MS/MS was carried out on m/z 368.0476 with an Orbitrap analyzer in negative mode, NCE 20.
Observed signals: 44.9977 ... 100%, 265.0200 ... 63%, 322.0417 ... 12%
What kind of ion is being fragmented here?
[M+HCOO]-
Write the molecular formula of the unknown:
C14H14ClN3O2S
Fragmentation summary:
322.0417 C14H13ClN3O2S-, 265.0200 C12H10ClN2OS-
Neutral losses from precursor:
CH2O2 (formic acid from the adduct) to 322.0417
Proposed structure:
CNC(=O)c1nc(C(=O)NCCc2ccc(Cl)cc2)cs1
Which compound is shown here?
N4-[2-(4-CHLOROPHENYL)ETHYL]-N2-METHYL-1,3-THIAZOLE-2,4-DICARBOXAMIDE
